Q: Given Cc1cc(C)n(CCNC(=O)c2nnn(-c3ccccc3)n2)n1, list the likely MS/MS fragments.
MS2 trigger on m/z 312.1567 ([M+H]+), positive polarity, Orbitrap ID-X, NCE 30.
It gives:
FAINT (0-5%) at m/z 150.103 181.108 185.060 284.151.
MODERATE (5-30%) at m/z 109.076 179.105.
INTENSE (30-100%) at m/z 166.097.
